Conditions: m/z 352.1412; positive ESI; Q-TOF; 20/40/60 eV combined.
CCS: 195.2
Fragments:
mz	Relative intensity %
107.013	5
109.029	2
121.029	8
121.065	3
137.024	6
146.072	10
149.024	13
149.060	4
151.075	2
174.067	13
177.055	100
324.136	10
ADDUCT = [M+H]+
FORMULA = C18H17N5O3
SMILES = Cc1c(NC(=O)c2ccc3c(c2)OCCCO3)cccc1-n1cnnn1
